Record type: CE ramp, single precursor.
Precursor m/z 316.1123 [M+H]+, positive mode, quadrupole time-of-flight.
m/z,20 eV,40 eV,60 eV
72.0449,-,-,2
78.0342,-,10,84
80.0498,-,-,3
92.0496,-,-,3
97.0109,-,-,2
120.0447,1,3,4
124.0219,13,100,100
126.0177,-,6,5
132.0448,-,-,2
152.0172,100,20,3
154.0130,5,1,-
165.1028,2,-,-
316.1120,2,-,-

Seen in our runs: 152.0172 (C7H6NOS+) tops the low-energy scan, 124.0219 (C6H6NS+) tops the high-energy scan.
Peak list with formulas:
152.0172 C7H6NOS+, 124.0219 C6H6NS+, 78.0342 C5H4N+
What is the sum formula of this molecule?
C16H17N3O2S
Compound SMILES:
CN(C)C(=O)c1ccc(NC(=O)CSc2ccccn2)cc1
